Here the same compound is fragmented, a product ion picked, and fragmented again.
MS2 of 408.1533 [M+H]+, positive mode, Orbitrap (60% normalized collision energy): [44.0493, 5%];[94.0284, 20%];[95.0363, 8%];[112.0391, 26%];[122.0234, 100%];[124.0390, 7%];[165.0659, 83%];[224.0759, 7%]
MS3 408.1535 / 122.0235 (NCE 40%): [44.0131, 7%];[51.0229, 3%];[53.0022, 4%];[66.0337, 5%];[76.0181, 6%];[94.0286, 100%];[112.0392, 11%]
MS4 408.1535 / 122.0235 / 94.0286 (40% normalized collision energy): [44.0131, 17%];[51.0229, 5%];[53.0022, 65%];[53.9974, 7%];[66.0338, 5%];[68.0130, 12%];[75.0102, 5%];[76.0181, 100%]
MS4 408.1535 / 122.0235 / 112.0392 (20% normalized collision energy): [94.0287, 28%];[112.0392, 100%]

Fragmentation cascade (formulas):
C20H21F3N3O3+, minus C14H17F3N2O gives C6H4NO2+, minus CO gives C5H4NO+
Suggest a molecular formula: C20H20F3N3O3. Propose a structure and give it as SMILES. CC(C)Oc1cncc(C(=O)N2CCNC(=O)C2c2ccc(C(F)(F)F)cc2)c1.
